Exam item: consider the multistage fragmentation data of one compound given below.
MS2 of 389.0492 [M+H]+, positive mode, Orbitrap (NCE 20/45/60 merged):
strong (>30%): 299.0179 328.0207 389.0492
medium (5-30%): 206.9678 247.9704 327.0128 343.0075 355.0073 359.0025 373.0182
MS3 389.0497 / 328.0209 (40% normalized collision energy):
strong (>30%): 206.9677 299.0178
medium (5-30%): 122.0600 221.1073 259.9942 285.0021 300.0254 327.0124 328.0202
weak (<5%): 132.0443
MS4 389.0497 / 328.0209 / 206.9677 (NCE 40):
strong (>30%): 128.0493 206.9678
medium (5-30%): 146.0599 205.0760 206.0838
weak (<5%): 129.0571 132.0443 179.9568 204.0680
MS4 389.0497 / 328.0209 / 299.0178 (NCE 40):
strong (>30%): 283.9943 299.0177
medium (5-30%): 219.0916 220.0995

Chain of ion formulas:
C18H18BrN2O3+, minus C2H5O2 gives C16H13BrN2O+, minus C7H7NO gives C9H6BrN+
C18H18BrN2O3+, minus C2H5O2 gives C16H13BrN2O+, minus CHO gives C15H12BrN2+
formula	C18H17BrN2O3
name	SGC-GAK-1
smiles	COc1cc(Nc2ccnc3ccc(Br)cc23)cc(OC)c1OC
